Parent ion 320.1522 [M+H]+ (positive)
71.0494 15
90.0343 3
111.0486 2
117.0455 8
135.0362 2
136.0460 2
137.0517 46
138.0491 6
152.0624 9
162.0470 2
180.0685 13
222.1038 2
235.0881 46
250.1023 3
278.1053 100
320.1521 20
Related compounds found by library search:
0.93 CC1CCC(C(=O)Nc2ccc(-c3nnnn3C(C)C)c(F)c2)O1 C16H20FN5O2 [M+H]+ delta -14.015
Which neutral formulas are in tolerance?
C15H18FN5O2 (+1.5 ppm), C12H19F2N5O3 (-2.1 ppm), C10H24F2N3O4P (-7.3 ppm), C13H17F4N5 (+9.1 ppm), C10H16F3N9 (-9.9 ppm); 35 CHNOPSFCl formulas within 10 ppm
What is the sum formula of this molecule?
C15H18FN5O2
Assign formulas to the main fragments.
278.1053 C12H13FN5O2+; 180.0685 C7H7FN5+; 71.0494 C4H7O+
Structure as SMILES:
CC(C)n1nnnc1-c1ccc(NC(=O)C2CCCO2)cc1F
Which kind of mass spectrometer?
Bruker timsTOF Pro 2
CE:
stepped 20/40/60 eV
Collision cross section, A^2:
178.6
